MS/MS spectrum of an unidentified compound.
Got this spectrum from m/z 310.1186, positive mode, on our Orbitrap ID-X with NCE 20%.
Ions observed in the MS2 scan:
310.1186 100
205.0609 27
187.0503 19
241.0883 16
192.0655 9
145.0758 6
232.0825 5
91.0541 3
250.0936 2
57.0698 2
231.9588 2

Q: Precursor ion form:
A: [M+H]+
Q: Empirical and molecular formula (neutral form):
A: C17H15N3O3
Q: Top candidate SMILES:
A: COc1ccccc1NC(=O)c1cnc2ccc(C)cn2c1=O
Q: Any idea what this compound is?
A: N-(2-methoxyphenyl)-7-methyl-4-oxo-4H-pyrido[1,2-a]pyrimidine-3-carboxamide
